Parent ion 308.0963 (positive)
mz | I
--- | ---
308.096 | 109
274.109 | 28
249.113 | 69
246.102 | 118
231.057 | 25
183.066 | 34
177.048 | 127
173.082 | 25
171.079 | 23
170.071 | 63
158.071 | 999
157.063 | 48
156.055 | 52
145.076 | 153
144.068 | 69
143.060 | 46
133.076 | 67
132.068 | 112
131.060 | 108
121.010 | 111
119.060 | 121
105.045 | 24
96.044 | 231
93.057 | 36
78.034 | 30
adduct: [M+H]+
formula: C16H13N5S
smiles: Cc1nc2ccccn2c1-c1n[nH]c(=S)n1-c1ccccc1
instrument: Orbitrap ID-X
collision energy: NCE 60%
